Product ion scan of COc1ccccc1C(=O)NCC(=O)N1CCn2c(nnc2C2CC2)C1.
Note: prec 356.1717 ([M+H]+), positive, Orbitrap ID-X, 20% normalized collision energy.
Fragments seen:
165.113 100 C8H13N4+
356.171 97 C18H22N5O3+
135.044 77 C8H7O2+
192.065 20 C10H10NO3+
194.115 5 C9H14N4O+
338.160 3 C18H20N5O2+
164.070 3 C9H10NO2+
